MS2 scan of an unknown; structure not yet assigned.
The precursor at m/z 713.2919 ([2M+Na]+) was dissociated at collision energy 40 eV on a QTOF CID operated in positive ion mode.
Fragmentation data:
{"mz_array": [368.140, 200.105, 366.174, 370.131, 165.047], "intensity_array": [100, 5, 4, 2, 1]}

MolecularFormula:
C18H23N3O2S
What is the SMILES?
COc1ccccc1C1(CNC(=O)NC(C)c2nc(C)cs2)CC1
